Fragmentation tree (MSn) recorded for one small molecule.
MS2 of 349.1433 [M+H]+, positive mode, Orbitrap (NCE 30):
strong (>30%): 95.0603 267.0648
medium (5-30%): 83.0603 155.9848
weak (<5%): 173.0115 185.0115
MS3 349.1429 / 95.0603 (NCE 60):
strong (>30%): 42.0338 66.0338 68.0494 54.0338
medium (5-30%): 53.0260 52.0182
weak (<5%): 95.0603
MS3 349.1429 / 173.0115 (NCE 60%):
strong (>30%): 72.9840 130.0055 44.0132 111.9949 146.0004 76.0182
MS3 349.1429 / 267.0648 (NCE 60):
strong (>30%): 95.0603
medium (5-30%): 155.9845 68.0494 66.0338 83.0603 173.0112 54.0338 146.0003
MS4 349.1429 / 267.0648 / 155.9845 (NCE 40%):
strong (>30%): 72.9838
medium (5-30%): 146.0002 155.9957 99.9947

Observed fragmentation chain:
C17H22ClN4O2+, minus C12H15ClN2O2 gives C5H7N2+
C17H22ClN4O2+, minus C11H16N2 gives C6H6ClN2O2+
C17H22ClN4O2+, minus C6H10 gives C11H12ClN4O2+, minus C5H9N3 gives C6H3ClNO2+
formula: C17H21ClN4O2
smiles: Cc1[nH]ncc1CNC(=O)c1cnc(OC2CCCCC2)c(Cl)c1
